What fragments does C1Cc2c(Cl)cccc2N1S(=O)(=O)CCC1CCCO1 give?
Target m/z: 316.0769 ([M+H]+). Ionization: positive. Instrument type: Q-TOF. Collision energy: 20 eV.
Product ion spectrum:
major (above 30% of base peak) at m/z 81.0704 [C6H9+] / 153.0345 / 163.0425 [C6H11O3S+].
moderate (5-30%) at m/z 97.0645 [C6H9O+] / 152.0294 / 316.0788 [C14H19ClNO3S+].
minor (below 5%) at m/z 79.0542 [C6H7+] / 154.0437 / 166.0409 / 200.1437.
